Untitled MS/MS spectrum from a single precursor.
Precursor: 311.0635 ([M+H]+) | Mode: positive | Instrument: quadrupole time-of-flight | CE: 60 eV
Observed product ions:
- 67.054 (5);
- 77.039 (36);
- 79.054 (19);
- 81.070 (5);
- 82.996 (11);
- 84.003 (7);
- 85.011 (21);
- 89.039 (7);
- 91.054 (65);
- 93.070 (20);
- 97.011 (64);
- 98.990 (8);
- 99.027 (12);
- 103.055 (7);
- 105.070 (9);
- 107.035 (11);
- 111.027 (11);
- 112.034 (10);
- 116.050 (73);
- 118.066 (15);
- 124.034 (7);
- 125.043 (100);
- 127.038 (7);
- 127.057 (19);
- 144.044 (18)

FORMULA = C12H14N4O2S2
SMILES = c1(C(C)(C)C)ccc(S(=O)(=O)Nc2[nH]ncc2C#N)s1
